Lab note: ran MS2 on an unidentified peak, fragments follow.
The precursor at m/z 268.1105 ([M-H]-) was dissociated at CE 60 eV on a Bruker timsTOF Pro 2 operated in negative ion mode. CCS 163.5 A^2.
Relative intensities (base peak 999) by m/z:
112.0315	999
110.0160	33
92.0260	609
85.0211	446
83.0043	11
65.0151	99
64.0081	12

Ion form [M-H]-; neutral M computed as 268.1105 + 1.0073 = 269.1178.
Elemental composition C12H16FN3O3 (+0.8 ppm, RDBE 6), picked from 20 formulas within 10 ppm.
Formulas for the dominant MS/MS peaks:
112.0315 C4H3FN3-, loss of C8H12O3
110.0160 C4HFN3-, loss of C8H14O3
Everything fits O=C(O)C(CNc1ncc(F)cn1)C1CCOCC1, a C12H16FN3O3 molecule.
